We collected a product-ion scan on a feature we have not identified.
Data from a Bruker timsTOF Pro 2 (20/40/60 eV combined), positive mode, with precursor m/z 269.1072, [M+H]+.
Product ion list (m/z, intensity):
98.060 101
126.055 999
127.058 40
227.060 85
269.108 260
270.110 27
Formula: C11H16N4O2S
Groups: imide; thioether
Smiles: C(CSc1nncn1C(C)C)N1C(=O)CCC1=O
